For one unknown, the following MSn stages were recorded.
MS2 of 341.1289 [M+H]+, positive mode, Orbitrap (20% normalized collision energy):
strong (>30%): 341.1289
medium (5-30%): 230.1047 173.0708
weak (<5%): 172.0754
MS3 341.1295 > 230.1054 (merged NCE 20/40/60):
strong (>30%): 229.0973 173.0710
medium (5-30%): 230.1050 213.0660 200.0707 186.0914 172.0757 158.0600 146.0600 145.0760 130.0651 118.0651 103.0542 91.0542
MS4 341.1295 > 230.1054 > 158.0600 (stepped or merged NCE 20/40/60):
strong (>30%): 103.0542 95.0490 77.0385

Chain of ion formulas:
C19H18FN2O3+ -(C6H4FO)-> C13H14N2O2+ -(C3H6NO)-> C10H8NO+
Formula: C19H17FN2O3
Smiles: CC(Oc1ccccc1F)C(=O)NCc1cncc(-c2ccco2)c1
